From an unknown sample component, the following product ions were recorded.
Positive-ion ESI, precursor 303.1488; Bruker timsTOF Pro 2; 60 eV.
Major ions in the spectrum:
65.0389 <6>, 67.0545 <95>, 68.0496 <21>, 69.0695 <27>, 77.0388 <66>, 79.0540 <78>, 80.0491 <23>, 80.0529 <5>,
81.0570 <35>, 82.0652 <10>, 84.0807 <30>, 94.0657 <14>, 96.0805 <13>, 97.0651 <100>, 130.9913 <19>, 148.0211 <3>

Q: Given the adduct [M+H]+, what is the neutral mass? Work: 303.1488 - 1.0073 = 302.1415 Da.
31 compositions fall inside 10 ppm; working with C12H22N4O3S (+0.9 ppm; RDBE 4).
Here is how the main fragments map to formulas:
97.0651 C6H9O+, loss of C6H14N4O2S
84.0807 C5H10N+, loss of C7H13N3O3S
81.0570 C5H7N+, loss of C7H16N3O3S
80.0491 C5H6N+, loss of C7H17N3O3S
79.0540 C6H7+, loss of C6H16N4O3S
77.0388 C6H5+, loss of C6H18N4O3S
69.0695 C5H9+, loss of C7H14N4O3S
68.0496 C4H6N+, loss of C8H17N3O3S
67.0545 C5H7+, loss of C7H16N4O3S
Proposed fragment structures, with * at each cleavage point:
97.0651 *CC1(*)CCOCC1
Answer: N-[4-(aminomethyl)oxan-4-yl]-1-(propan-2-yl)-1H-pyrazole-4-sulfonamide; C12H22N4O3S; N(C1(CN)CCOCC1)S(=O)(=O)c1cnn(C(C)C)c1
